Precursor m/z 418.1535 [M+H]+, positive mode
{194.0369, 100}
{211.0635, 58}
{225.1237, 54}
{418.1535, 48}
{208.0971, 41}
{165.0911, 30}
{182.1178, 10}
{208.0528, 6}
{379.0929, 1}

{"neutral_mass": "417.1455", "formula": "C21H24ClN3O4", "smiles": "COc1ccc(CCNC(=O)NC2CC(=O)N(c3ccc(Cl)cc3)C2)cc1OC", "instrument": "Orbitrap ID-X", "collision_energy": "NCE 20"}
